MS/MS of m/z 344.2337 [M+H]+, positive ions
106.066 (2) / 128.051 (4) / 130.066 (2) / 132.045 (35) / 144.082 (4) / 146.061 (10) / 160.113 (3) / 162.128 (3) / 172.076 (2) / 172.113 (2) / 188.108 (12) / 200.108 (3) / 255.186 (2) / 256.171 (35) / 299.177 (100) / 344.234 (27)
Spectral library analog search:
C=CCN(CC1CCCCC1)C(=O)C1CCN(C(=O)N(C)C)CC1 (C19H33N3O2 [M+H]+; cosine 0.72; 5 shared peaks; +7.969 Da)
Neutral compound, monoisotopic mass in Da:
343.2260
Formulas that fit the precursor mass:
C12H31ClFN7O (+0.5 ppm), C20H29N3O2 (+1.3 ppm), C10H27F2N9O2 (+2.5 ppm), C15H29F4N3O (+5.1 ppm), C13H26FN9O (+5.8 ppm); 21 CHNOPSFCl formulas within 10 ppm
Formula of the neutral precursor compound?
C20H29N3O2
Neutral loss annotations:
C2H7N (dimethylamine or ethylamine) to 299.177
Structural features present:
amide; urea; benzene ring; piperidine
Structure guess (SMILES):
c12ccccc1N(C(=O)C1CCN(C(=O)N(C)C)CC1)CCCCC2
MS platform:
Bruker timsTOF Pro 2
Energy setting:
20/40/60 eV combined
CCS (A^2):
183.3
